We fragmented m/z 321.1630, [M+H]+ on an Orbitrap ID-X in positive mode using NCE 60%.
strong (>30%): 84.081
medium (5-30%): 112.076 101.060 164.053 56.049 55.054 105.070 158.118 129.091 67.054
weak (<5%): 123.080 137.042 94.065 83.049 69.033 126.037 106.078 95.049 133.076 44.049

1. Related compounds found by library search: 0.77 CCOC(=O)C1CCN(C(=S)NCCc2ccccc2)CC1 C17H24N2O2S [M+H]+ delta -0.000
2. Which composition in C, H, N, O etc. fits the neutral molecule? C17H24N2O2S
3. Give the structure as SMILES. CCOC(=O)C1CCCN(C(=S)Nc2cc(C)cc(C)c2)C1
